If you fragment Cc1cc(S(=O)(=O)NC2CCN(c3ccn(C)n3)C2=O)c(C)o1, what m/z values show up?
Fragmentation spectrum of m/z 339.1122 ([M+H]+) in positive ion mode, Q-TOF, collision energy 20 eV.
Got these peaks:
peak_mz	339.113	268.075	256.075	243.055	227.060	204.114	179.093	159.011	143.017	124.051	110.072	95.050
Int.	625	163	173	346	277	78	321	249	202	88	245	1000
ion	C14H19N4O4S+	-	-	C8H11N4O3S+	C8H11N4O2S+	-	C8H11N4O+	C6H7O3S+	C6H7O2S+	C5H6N3O+	C5H8N3+	C6H7O+
